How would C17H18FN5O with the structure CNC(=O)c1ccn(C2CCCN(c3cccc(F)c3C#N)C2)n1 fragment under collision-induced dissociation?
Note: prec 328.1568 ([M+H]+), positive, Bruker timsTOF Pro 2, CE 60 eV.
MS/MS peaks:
147.036 999 C8H4FN2+
185.064 509 C12H8FN+
187.067 408 C11H8FN2+
161.058 336 C8H7N3O+
186.070 334
149.052 297 C8H6FN2+
135.048 273 C8H6FN+
175.068 272 C10H8FN2+
148.056 243 C9H7FN+
127.029 240 C8H3N2+
162.060 207 C9H7FN2+
120.025 187 C7H3FN+
155.036 163
95.025 138 C4H3N2O+
122.041 135 C7H5FN+
134.042 122 C8H5FN+
174.059 118 C10H7FN2+
174.072 110 C11H9FN+
201.084 103 C12H10FN2+
Ion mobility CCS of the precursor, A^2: 171.9
